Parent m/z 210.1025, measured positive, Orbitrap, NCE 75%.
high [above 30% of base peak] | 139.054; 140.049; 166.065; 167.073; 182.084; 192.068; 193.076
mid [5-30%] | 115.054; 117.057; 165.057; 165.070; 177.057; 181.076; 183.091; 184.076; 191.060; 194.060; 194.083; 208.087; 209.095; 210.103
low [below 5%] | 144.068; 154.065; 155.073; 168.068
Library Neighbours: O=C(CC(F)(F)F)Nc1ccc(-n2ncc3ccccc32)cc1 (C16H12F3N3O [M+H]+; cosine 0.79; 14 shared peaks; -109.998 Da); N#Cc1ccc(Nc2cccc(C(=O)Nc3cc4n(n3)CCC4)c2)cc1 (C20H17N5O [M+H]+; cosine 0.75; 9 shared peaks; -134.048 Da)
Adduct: [M+H]+
Neutral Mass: 209.0953
Candidate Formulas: C13H11N3 (-0.4 ppm), C5H15N5O2S (+2.8 ppm)
Formula: C13H11N3
Fragments: 209.095 C13H11N3+; 193.076 C13H9N2+; 192.068 C13H8N2+
Class: Quinolines and derivatives / Benzoquinolines
Smiles: Nc1ccc2cc3ccc(N)cc3nc2c1
Name: Proflavine
